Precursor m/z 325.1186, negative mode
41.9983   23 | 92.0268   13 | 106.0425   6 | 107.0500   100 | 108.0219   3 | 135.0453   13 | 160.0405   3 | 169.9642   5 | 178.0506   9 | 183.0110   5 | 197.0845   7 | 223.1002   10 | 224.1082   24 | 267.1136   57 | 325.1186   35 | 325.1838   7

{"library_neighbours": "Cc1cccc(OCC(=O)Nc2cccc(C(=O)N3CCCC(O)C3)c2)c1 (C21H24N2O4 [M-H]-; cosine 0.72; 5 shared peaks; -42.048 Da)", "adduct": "[M-H]-", "formula": "C18H18N2O4", "fragments": "267.1136 C16H15N2O2-, 224.1082 C15H14NO-, 135.0453 C8H7O2-, 107.0500 C7H7O-, 41.9983 CNO-", "diagnostic_ions": "41.9983 = cyanate", "smiles": "Cc1cccc(OCC(=O)Nc2ccc3c(c2)C(=O)NCCO3)c1", "instrument": "Orbitrap ID-X, MSn scans merged into one pseudo-MS2", "collision_energy": "NCE 20/30/40/60 merged"}
